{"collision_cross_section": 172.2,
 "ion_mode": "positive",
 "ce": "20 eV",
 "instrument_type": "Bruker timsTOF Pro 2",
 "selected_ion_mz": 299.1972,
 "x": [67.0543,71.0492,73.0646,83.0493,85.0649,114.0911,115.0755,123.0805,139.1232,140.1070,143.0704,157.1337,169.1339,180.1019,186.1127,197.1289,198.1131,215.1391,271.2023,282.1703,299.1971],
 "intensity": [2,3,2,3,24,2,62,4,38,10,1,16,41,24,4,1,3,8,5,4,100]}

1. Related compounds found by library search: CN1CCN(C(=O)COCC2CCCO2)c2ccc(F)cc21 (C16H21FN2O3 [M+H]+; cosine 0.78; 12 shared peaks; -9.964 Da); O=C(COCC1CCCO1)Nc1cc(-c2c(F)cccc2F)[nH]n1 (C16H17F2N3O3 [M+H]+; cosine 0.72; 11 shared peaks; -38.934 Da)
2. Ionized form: [M+H]+
3. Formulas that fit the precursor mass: C15H26N2O4 (+2.2 ppm), C9H27N6O3P (+5.7 ppm), C16H27FN2S (+6.8 ppm), C15H26F4O (-6.9 ppm); 16 CHNOPSFCl formulas within 10 ppm
4. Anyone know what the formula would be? C15H26N2O4
5. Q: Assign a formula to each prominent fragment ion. 180.1019 C10H14NO2+; 169.1339 C9H17N2O+; 139.1232 C8H15N2+; 115.0755 C6H11O2+; 85.0649 C5H9O+
6. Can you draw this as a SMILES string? CC1CCC(C(N)=O)C(C)N1C(=O)COCC1CCCO1
